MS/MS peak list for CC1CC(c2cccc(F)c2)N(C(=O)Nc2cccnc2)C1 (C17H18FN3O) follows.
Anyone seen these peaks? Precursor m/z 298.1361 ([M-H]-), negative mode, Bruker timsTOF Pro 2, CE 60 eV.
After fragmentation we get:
{75.025: 100, 93.049: 8, 95.030: 81, 116.049: 8, 116.054: 11, 134.041: 82, 136.057: 30, 160.056: 37}
CCS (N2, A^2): 174.9
